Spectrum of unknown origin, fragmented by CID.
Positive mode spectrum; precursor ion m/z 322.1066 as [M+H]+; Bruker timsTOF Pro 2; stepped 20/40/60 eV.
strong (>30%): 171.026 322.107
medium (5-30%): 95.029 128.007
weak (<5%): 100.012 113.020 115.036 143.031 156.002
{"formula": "C14H15F4NO3", "smiles": "COc1cc(F)c(C(=O)N2CCC(O)(C(F)F)CC2)c(F)c1", "name": "1-(2,6-difluoro-4-methoxybenzoyl)-4-(difluoromethyl)piperidin-4-ol"}
